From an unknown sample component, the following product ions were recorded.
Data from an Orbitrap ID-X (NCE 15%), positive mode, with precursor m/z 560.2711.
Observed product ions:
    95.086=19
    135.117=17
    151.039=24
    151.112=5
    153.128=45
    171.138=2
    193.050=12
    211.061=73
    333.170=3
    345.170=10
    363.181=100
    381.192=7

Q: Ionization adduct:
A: [M+NH4]+
Q: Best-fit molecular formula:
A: C26H38O12
Q: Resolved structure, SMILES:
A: C(O)C(C)C1CC2OC(=O)C3=COC(OC4OC(CO)C(O)C(O)C4O)C(=CC)C3CC(=O)OCC1C2C
Q: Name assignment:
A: Jasminin
Q: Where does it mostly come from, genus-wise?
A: Jasminum
